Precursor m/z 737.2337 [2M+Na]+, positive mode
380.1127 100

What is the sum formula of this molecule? C20H15N5O2
Fragment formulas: 380.1127 C20H15N5NaO2+
Instrument: Bruker timsTOF Pro 2
Energy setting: 20 eV
Collision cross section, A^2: 250.0
